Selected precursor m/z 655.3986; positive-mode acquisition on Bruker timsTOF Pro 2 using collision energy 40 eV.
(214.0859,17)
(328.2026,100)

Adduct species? [2M+H]+. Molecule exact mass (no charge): 327.1947. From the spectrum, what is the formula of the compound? C19H25N3O2. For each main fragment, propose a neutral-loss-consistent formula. 328.2026 C19H26N3O2+, 214.0859 C13H12NO2+. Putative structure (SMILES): CCN1CCN(Cc2ccc(CNC(=O)c3ccco3)cc2)CC1.
